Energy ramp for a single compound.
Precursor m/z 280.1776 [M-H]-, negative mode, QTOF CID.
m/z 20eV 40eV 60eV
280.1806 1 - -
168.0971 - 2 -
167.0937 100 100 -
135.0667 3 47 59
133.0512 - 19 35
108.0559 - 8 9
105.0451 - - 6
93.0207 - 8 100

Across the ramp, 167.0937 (C7H11N4O-) is the base peak at the low end and 93.0207 (C3HN4-) at the high end.
1. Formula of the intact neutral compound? C13H23N5O2
2. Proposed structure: N(C)(CC)C(=O)CCN1CC(OC)CC1c1ncn[nH]1
